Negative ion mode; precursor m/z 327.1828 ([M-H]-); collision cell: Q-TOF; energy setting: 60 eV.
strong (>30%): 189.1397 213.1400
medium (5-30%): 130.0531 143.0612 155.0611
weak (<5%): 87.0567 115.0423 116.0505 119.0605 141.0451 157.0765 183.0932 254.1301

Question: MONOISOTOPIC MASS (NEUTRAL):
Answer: 328.1899
Question: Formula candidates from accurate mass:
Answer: C18H24N4O2 (+0.5 ppm), C10H29ClN8S (-7.2 ppm), C14H20N10 (+8.6 ppm); 30 CHNOPSFCl formulas within 10 ppm
Question: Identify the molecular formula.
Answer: C18H24N4O2
Question: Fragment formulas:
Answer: 189.1397 C12H17N2-; 130.0531 C8H6N2-
Question: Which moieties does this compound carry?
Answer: aniline nitrogen, benzene ring, piperidine, pyrimidine
Question: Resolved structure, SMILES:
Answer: N1(c2cccc(Nc3cc(=O)n(C)c(=O)n3C)c2)CCC(C)CC1
